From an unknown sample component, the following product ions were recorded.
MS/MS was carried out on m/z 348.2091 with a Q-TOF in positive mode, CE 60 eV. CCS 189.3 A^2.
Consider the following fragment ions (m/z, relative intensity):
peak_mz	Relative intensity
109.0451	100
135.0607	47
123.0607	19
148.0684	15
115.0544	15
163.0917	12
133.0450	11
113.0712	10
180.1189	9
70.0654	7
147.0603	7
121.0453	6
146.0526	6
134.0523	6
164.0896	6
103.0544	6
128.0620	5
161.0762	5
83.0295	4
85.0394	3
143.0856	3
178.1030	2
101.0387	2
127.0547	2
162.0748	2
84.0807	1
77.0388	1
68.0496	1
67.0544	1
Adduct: [M+H]+
Neutral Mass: 347.2009
Precursor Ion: C19H27FN3O2+
Fragments: 163.0917 C11H12F+; 148.0684 C10H9F+; 135.0607 C9H8F+; 133.0450 C9H6F+; 123.0607 C8H8F+; 115.0544 C9H7+; 113.0712 C5H9N2O+; 109.0451 C7H6F+
Diagnostic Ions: 109.0451 = fluorobenzyl, 70.0654 = pyrrolinium (proline/pyrrolidine immonium)
Formula: C19H26FN3O2
Rdbe: 8
Groups: amide; urea; benzene ring; piperidine; pyrrolidine; aryl fluoride
Smiles: CCC(=O)N1CCC(NC(=O)N2CCC(c3cccc(F)c3)CC2)C1
